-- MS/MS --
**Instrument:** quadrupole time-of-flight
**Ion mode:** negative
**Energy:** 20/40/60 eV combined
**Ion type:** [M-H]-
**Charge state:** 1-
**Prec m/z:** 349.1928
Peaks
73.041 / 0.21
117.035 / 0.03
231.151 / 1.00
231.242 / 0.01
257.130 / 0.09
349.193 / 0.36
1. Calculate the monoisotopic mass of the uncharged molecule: 350.1994
2. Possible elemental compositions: C16H32Cl2N4 (-0.9 ppm), C22H26N2O2 (+1.9 ppm), C14H31ClN6S (-5.3 ppm); 34 CHNOPSFCl formulas within 10 ppm
3. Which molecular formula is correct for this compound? C22H26N2O2
4. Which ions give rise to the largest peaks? 257.130 C15H17N2O2-, 231.151 C14H19N2O-, 73.041 C2H5N2O-
5. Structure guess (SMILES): c1ccc(CC(=O)NCC(=O)NC2c3ccccc3CCCC2C)cc1
